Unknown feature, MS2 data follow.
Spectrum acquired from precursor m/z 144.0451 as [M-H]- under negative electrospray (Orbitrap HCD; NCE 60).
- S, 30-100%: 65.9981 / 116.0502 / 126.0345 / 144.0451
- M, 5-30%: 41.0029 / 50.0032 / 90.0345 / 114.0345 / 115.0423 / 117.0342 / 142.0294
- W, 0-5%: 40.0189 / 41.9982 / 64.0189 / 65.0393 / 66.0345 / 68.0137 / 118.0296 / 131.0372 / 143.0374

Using [M-H]-, the arithmetic 144.0451 + 1.0073 gives 145.0524 Da for M.
Searching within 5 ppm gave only C9H7NO (-2.7 ppm, RDBE 7), so the assignment is unambiguous.
Observed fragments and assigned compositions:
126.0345 C9H4N-, loss of water (H2O)
116.0502 C8H6N-, loss of carbon monoxide (CO)
115.0423 C8H5N-, loss of CHO
114.0345 C8H4N-, loss of formaldehyde (CH2O)
Each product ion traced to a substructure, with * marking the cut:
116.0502 *c1c[nH]c2ccccc12
115.0423 *c1c[nH]c2ccccc12
114.0345 *c1c[nH]c2ccccc12
Solution: INDOLE-3-CARBOXALDEHYDE (C9H7NO), SMILES O=Cc1c[nH]c2ccccc12.
NPClassifier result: Alkaloids / Tryptophan alkaloids / Simple indole alkaloids
Which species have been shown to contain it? Isatis tinctoria, Taraxacum mongolicum, Taraxacum formosanum, among others
